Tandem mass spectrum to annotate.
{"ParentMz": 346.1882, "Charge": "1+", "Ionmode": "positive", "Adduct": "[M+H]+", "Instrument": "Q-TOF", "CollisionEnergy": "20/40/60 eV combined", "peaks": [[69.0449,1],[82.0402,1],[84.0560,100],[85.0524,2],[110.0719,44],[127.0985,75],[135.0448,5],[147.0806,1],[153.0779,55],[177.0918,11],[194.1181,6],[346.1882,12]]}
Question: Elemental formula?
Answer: C17H23N5O3
Question: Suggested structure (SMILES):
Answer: c1(C(C)NC(=O)NCC(C)(C)c2ccc3c(c2)OCO3)nncn1C
